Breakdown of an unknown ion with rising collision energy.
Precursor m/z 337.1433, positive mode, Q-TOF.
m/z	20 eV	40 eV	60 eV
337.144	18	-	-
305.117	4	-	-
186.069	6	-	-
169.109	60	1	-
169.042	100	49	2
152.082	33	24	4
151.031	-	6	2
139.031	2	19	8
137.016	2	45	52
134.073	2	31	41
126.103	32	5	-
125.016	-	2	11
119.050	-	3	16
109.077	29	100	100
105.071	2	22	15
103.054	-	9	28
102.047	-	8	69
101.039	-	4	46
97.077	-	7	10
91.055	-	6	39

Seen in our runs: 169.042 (C9H10ClO+) tops the low-energy scan, 109.077 (C6H9N2+) tops the high-energy scan.
Question: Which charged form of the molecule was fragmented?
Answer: [M+H]+
Question: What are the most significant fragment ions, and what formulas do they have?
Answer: 169.109 C7H13N4O+, 169.042 C9H10ClO+, 152.082 C7H10N3O+, 139.031 C8H8Cl+, 137.016 C8H6Cl+, 126.103 C6H12N3+, 125.016 C7H6Cl+, 119.050 C8H7O+
Question: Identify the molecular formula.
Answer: C16H21ClN4O2
Question: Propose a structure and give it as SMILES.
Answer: COCC(NC(=O)NCCc1ccnn1C)c1ccc(Cl)cc1
